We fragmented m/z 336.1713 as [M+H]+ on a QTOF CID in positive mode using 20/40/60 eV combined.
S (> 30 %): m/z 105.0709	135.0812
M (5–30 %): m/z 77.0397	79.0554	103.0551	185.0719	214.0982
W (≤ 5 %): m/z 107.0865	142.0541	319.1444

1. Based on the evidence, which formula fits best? C20H21N3O2
2. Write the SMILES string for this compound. COc1cc(C)ccc1CNC(=O)c1cc(C)n(-c2ccccc2)n1
